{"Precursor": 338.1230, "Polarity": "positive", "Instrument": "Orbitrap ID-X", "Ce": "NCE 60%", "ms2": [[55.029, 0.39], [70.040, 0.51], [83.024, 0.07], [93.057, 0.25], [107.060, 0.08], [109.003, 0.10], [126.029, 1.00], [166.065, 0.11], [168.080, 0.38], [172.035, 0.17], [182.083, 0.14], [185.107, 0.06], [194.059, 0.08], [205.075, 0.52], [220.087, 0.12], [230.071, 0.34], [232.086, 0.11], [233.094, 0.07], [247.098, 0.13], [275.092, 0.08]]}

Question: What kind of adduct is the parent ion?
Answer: [M+H]+
Question: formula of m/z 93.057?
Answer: C6H7N+
Question: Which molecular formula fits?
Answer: C17H15N5O3
Question: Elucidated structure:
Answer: Nc1c(C(=O)Nc2ccccc2Nc2ccccc2)[nH]c(=O)[nH]c1=O
